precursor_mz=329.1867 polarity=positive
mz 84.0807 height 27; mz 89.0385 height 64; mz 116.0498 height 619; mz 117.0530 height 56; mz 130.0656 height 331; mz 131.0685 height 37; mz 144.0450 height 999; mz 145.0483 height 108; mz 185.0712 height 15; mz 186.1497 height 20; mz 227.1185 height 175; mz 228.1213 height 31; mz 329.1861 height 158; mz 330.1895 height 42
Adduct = [M+H]+
Formula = C19H24N2O3
Smiles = O=C(c1cccc2cc[nH]c12)N1CCC(OCC2CCCO2)CC1
Name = 7-{4-[(oxolan-2-yl)methoxy]piperidine-1-carbonyl}-1H-indole
Instrument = Bruker timsTOF Pro 2
Collision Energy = stepped 20/40/60 eV
Ccs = 174.0
